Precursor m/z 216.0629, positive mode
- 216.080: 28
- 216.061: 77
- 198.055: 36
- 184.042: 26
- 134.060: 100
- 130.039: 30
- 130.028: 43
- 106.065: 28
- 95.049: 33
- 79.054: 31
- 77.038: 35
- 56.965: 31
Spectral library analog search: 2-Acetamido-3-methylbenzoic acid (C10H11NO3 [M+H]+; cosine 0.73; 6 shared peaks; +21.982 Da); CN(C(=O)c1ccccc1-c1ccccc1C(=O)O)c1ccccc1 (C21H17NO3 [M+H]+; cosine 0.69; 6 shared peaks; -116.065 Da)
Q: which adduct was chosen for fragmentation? [M+Na]+
What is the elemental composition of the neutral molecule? C10H11NO3
Which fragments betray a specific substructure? 77.038 = phenyl
Tentative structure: CC(=O)N(C)c1ccccc1C(=O)O
Instrument: Orbitrap ID-X, MSn scans merged into one pseudo-MS2
CE: stepped or merged NCE 20/30/40/60
